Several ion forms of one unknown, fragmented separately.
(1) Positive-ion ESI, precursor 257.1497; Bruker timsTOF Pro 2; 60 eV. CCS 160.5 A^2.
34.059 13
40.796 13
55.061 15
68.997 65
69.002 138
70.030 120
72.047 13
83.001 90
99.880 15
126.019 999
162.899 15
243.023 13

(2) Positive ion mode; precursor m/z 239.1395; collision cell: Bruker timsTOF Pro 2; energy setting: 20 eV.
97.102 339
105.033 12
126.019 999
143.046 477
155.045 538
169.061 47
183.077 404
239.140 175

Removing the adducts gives 256.1424 from 257.1497 as [M+H]+, 256.1428 from 239.1395 as [M+H-H2O]+.
Q: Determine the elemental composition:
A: C12H20N2O4
Q: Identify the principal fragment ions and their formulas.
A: from the [M+H-H2O]+ precursor, 183.077 C8H11N2O3+, 155.045 C6H7N2O3+, 143.046 C5H7N2O3+, 126.019 C5H4NO3+, 97.102 C7H13+
Q: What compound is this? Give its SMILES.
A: COc1cc(C(=O)NCC(O)CC(C)(C)C)on1
